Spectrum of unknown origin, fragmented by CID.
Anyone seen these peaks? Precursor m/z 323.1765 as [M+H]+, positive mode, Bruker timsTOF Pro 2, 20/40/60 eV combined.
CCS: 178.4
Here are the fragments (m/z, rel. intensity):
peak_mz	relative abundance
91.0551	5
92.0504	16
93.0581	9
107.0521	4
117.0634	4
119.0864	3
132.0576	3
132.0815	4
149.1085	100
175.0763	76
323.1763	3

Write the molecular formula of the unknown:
C20H22N2O2
Assigned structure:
O=C(c1ccc2c(c1O)CCCC2)N(Cc1ccccn1)C1CC1
